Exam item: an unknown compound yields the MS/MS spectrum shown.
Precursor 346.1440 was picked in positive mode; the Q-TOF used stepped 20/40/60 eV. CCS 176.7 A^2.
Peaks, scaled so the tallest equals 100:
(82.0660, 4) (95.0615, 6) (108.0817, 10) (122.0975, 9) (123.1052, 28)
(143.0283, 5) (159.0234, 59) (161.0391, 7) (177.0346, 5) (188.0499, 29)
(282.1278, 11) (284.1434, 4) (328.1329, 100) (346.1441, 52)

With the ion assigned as [M+H]+, the free molecule has mass 346.1440 - 1.0073 = 345.1367.
Formula: C14H23N3O5S, +2.6 ppm, RDBE 5 (one of 65 candidates at 10 ppm).
Diagnostic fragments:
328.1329 C14H22N3O4S+, loss of water (H2O)
284.1434 C13H22N3O2S+, loss of CH2O3
282.1278 C13H20N3O2S+, loss of CH4O3
143.0283 C5H7N2OS+, loss of C9H17NO4
123.1052 C8H13N+, loss of C6H11N2O5S
122.0975 C8H12N+, loss of C6H12N2O5S
95.0615 C5H7N2+, loss of C9H17NO5S
Substructure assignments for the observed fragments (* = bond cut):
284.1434 *C(C)(C)C1(*)CCN(S(=O)(=O)c2cn(C)c(C)n2)CC1
282.1278 *C(C)(C)C1(*)CCN(S(=O)(=O)c2cn(C)c(C)n2)CC1
95.0615 *c1cn(C)c(C)n1
Thus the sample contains 2-{1-[(1,2-dimethyl-1H-imidazol-4-yl)sulfonyl]-4-hydroxypiperidin-4-yl}-2-methylpropanoic acid (C14H23N3O5S), drawn as C1CC(O)(C(C)(C)C(=O)O)CCN1S(=O)(=O)c1cn(C)c(C)n1.
